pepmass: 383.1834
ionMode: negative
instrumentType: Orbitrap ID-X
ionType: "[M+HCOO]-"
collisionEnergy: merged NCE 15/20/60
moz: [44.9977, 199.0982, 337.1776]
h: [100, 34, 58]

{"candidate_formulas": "C18H22N6O (-0.9 ppm), C20H25F3O (-1.6 ppm), C16H32FO2PS (+2.2 ppm), C16H31ClO5 (-2.4 ppm); 18 CHNOPSFCl formulas within 5 ppm", "formula": "C18H22N6O", "fragments": "337.1776 C18H21N6O-, 199.0982 C11H11N4-", "smiles": "COCCn1cc(CNc2nc(-c3cccnc3)nc(C)c2C)cn1"}
